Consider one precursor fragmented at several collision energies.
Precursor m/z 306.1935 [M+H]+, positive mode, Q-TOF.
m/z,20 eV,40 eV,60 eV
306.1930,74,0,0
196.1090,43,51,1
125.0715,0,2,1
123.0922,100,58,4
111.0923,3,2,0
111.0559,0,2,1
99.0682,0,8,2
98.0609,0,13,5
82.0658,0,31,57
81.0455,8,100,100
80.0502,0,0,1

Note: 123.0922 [C7H11N2+] is the top peak at low CE, replaced by 81.0455 [C4H5N2+] once the energy is high.
Empirical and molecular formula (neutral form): C15H23N5O2. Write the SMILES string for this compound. CC(C)n1ccnc1CN1CC(O)C(Oc2cnn(C)c2)C1.
